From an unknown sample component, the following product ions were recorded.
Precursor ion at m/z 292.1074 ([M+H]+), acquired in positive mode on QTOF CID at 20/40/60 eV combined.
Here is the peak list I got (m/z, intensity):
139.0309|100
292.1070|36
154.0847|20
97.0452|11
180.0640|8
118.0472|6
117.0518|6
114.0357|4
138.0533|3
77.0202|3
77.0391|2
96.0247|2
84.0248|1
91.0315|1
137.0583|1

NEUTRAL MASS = 291.0995
PRECURSOR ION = C12H14F4N3O+
FRAGMENTS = 180.0640 C7H9F3NO+; 154.0847 C6H11F3N+; 139.0309 C6H4FN2O+; 118.0472 C5H6F2N+; 97.0452 C6H6F+
FORMULA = C12H13F4N3O
RDBE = 6
GROUPS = urea; pyridine; piperidine; trifluoromethyl; aryl fluoride
SMILES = O=C(Nc1ccncc1F)N1CCC(C(F)(F)F)CC1
